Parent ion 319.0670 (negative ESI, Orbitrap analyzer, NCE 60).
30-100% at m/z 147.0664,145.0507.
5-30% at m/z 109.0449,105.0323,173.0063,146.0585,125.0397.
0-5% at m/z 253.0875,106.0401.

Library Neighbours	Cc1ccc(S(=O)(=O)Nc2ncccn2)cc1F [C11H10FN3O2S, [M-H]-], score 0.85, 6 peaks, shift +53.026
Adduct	[M-H]-
Formula	C14H13FN4O2S
Smiles	Cc1nc2c(NS(=O)(=O)c3ccc(F)c(C)c3)cccn2n1
Name	4-FLUORO-3-METHYL-N-{2-METHYL-[1,2,4]TRIAZOLO[1,5-A]PYRIDIN-8-YL}BENZENE-1-SULFONAMIDE
